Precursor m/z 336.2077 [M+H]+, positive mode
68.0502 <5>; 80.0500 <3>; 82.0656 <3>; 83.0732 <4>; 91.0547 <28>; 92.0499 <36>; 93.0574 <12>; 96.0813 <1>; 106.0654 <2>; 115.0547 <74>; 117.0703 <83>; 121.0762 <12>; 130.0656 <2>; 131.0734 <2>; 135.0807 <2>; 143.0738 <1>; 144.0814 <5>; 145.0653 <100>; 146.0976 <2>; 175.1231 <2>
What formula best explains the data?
C21H25N3O
Give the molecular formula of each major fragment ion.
145.0653 C10H9O+, 121.0762 C7H9N2+, 117.0703 C9H9+, 115.0547 C9H7+, 93.0574 C6H7N+, 92.0499 C6H6N+, 91.0547 C7H7+, 68.0502 C4H6N+
Diagnostic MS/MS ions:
91.0547 = benzyl/tropylium
Structure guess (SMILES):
O=C(NC1CCN(Cc2ccccn2)CC1)c1ccc2c(c1)CCC2
Proposed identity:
N-{1-[(pyridin-2-yl)methyl]piperidin-4-yl}-2,3-dihydro-1H-indene-5-carboxamide
Instrument:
Bruker timsTOF Pro 2
Energy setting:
60 eV
Collision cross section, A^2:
188.8
